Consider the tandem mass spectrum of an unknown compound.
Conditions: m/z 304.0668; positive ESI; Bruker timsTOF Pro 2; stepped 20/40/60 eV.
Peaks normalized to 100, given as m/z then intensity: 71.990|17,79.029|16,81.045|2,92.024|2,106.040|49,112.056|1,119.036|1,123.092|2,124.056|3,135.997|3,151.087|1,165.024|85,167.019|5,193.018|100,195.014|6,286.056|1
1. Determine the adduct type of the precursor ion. [M+H]+
2. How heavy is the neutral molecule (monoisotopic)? 303.0590
3. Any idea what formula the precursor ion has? C13H11FN5OS+
4. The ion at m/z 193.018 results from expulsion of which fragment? C6H6FN
5. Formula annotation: C13H10FN5OS
6. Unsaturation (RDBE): 11
7. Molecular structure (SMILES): N#Cc1cnc(SCC(=O)Nc2ccc(F)cc2)nc1N
